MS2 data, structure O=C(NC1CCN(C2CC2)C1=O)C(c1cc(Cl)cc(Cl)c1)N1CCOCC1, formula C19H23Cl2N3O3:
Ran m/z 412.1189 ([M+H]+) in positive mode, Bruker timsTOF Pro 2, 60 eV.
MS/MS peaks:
102.047	188
137.016	553
158.977	395
164.027	220
165.034	296
172.993	547
200.004	227
244.030	999
Collision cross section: 200.0
